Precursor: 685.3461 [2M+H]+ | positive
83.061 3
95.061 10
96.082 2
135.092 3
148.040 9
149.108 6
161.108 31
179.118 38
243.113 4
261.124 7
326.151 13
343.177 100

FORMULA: C18H22N4O3
SMILES: Cn1cc(C(NC(=O)c2ccc(C(N)=O)cc2)C2(CO)CCC2)cn1
NAME: N1-{[1-(hydroxymethyl)cyclobutyl](1-methyl-1H-pyrazol-4-yl)methyl}benzene-1,4-dicarboxamide
INSTRUMENT: Bruker timsTOF Pro 2
COLLISION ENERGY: 20/40/60 eV combined
CCS: 250.1
